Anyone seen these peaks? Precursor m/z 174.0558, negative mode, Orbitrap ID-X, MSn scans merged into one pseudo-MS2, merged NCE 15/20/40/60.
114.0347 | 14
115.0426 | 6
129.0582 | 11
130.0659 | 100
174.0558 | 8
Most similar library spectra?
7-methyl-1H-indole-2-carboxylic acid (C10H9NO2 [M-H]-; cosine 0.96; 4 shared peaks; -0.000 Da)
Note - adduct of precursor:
[M-H]-
Possible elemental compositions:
C10H9NO2 (-1.4 ppm), C5H10ClN5 (+3.4 ppm)
Which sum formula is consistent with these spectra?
C10H9NO2
Main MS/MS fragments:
130.0659 C9H8N-; 129.0582 C9H7N-; 114.0347 C8H4N-
What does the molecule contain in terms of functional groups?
carboxylic acid; benzene ring; indole
Any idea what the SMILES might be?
Cc1ccc2cc(C(=O)O)[nH]c2c1
